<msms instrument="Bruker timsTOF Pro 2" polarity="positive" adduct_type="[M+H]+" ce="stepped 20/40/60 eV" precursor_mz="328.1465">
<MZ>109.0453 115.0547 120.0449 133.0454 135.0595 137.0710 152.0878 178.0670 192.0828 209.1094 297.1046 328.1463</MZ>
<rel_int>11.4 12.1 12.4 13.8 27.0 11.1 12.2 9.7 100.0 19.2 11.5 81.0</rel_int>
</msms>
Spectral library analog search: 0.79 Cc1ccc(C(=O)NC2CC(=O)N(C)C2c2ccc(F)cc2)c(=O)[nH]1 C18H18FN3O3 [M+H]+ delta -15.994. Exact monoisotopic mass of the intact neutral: 327.1383. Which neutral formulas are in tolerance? C18H18FN3O2 (+2.8 ppm), C13H16F3N7 (-8.3 ppm), C8H22FN9S2 (-9.6 ppm); 42 CHNOPSFCl formulas within 10 ppm. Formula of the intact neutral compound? C18H18FN3O2. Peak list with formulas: 297.1046 C17H14FN2O2+, 209.1094 C11H14FN2O+, 192.0828 C11H11FNO+, 152.0878 C9H11FN+, 135.0595 C9H8F+, 133.0454 C9H6F+, 120.0449 C7H6NO+, 115.0547 C9H7+. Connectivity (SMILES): CN1C(=O)CC(NC(=O)Cc2cccnc2)C1c1ccc(F)cc1.
